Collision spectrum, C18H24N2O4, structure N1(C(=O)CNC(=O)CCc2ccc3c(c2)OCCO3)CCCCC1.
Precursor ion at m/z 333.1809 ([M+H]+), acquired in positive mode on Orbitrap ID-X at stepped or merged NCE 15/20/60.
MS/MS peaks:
m/z 84.0805  0.02 C5H10N+, 86.0961  1.00 C5H12N+, 143.1177  0.09 C7H15N2O+, 149.0596  0.33 C9H9O2+, 191.0702  0.06 C11H11O3+, 220.0970  0.04 C12H14NO3+, 248.0918  0.07 C13H14NO4+, 333.1812  0.03 C18H25N2O4+.
